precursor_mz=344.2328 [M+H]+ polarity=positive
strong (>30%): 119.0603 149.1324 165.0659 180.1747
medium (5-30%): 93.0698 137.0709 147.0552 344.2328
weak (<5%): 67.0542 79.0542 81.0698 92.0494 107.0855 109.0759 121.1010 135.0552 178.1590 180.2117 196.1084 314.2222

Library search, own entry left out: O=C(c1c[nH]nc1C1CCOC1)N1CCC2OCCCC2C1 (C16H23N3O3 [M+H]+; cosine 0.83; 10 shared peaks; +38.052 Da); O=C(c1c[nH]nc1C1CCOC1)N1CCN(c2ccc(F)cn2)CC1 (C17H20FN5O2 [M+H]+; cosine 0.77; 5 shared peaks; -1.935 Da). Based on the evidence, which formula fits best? C20H29N3O2. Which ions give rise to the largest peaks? 180.1747 C12H22N+, 165.0659 C8H9N2O2+, 149.1324 C11H17+, 137.0709 C7H9N2O+, 119.0603 C7H7N2+. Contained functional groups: amide, pyrazole. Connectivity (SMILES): CN(CC12CC3CC(CC(C3)C1)C2)C(=O)c1cn[nH]c1C1CCOC1. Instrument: Orbitrap ID-X. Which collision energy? NCE 45.
